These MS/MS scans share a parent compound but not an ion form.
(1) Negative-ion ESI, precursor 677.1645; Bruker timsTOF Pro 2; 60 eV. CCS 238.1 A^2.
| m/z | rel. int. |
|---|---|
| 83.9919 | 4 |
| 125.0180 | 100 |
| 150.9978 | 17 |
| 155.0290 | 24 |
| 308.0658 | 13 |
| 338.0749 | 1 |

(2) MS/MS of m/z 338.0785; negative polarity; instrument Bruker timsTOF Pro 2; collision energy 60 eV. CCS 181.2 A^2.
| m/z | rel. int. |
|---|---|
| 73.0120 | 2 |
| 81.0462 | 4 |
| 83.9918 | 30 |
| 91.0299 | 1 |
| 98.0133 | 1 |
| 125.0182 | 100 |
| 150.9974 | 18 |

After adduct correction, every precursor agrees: 339.0859 from 677.1645 as [2M-H]-; 339.0858 from 338.0785 as [M-H]-.
{"formula": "C15H15F2N3O2S", "fragments": "from the [M-H]- precursor, 150.9974 C6H3N2OS-, 125.0182 C5H5N2S-, 83.9918 C3H2NS-", "smiles": "O=C(NCCc1cc(F)ccc1F)Nc1nc2c(s1)COCC2"}
